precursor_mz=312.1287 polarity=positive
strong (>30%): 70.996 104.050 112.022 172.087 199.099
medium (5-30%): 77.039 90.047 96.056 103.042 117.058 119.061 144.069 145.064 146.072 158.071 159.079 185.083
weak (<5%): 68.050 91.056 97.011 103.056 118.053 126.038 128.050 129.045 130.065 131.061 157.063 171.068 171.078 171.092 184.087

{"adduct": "[M+H]+", "neutral_mass": "311.1205", "formula": "C16H17N5S", "fragments": "199.099 C11H11N4+; 172.087 C10H10N3+; 112.022 C5H6NS+", "diagnostic_ions": "77.039 = phenyl", "smiles": "Cc1nc(CN2CCn3c(nnc3-c3ccccc3)C2)cs1", "name": "2-methyl-4-({3-phenyl-5H,6H,7H,8H-[1,2,4]triazolo[4,3-a]pyrazin-7-yl}methyl)-1,3-thiazole", "instrument": "Bruker timsTOF Pro 2", "collision_energy": "60 eV"}
